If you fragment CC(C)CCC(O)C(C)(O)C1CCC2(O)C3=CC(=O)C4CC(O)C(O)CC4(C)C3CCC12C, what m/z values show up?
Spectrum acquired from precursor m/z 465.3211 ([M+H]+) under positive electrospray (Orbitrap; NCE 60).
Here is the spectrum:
strong (>30%): 81.0695 [C6H9+] 107.0851 [C8H11+] 109.1008 [C8H13+]
medium (5-30%): 57.0696 [C4H9+] 67.0539 [C5H7+] 93.0695 [C7H9+] 145.1009 [C11H13+] 173.0958 [C12H13O+]
